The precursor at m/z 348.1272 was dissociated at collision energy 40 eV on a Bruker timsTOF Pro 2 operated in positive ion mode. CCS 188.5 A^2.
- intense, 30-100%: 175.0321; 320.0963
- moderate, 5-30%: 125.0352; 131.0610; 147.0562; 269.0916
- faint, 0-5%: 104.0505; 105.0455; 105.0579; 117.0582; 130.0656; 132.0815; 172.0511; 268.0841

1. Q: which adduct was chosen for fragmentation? [M+H]+
2. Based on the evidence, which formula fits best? C16H15F2N5O2
3. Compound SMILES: o1nc(C2(c3ccncc3)CCC2)nc1-c1cc(OC(F)F)n(C)n1
